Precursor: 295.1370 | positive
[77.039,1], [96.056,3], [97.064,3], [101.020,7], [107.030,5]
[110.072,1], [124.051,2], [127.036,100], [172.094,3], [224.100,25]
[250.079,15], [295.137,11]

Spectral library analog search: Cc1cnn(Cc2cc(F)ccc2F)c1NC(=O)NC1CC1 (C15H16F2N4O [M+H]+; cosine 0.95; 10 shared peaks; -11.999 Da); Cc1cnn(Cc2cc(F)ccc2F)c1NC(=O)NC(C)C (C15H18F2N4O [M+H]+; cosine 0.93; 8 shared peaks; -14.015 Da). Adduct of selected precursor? [M+H]+. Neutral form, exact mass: 294.1292. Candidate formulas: C16H20ClFN2 (-0.6 ppm), C6H18ClF3N8 (+0.7 ppm), C14H16F2N4O (+1.7 ppm), C13H20F2O5 (+6.3 ppm), C7H13F3N10 (+7.0 ppm); 25 CHNOPSFCl formulas within 10 ppm. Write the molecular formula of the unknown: C14H16F2N4O. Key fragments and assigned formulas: 250.079 C12H10F2N3O+; 224.100 C11H12F2N3+; 127.036 C7H5F2+. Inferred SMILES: Fc1ccc(F)c(Cn2ncc(C)c2NC(=O)NCC)c1. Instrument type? Bruker timsTOF Pro 2. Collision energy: stepped 20/40/60 eV. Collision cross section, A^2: 166.5.
